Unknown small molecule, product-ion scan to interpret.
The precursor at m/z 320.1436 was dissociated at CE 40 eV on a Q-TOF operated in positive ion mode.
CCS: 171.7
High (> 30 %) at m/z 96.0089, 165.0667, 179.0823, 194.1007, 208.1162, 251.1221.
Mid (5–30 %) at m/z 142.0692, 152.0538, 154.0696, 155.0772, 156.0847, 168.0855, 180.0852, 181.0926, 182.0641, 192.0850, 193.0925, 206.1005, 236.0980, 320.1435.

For [M+H]+ the neutral molecule weighs 320.1436 - 1.0073 = 319.1363.
At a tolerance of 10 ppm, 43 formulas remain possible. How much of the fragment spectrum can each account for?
C13H22FN3O3S -0.8 ppm, 100%
C8H23ClFN7OS +1.8 ppm, 86%
C16H21N3O2S +2.7 ppm, 100%
C9H18FN9OS +7.6 ppm, 90%
Result: C16H21N3O2S (+2.7 ppm, RDBE 8). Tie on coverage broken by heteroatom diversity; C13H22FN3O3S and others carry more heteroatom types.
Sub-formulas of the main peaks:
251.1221 C13H19N2OS+, loss of C3H3NO
208.1162 C12H18NS+, loss of C4H4N2O2
194.1007 C11H16NS+, loss of C5H6N2O2
179.0823 C9H11N2O2+, loss of C7H11NS
165.0667 C8H9N2O2+, loss of C8H13NS
142.0692 C7H12NS+, loss of C9H10N2O2
96.0089 C4H2NO2+, loss of C12H20N2S
Annotation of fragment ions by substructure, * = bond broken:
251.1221 *C(=O)N1CCCCC1c1nc(C(C)(C)C)cs1
208.1162 *CCCCC(*)c1nc(C(C)(C)C)cs1
194.1007 *CCCC(*)c1nc(C(C)(C)C)cs1
179.0823 *C1CCCCN1C(=O)c1ccon1
Final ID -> CC(C)(C)c1csc(C2CCCCN2C(=O)c2ccon2)n1 | C16H21N3O2S
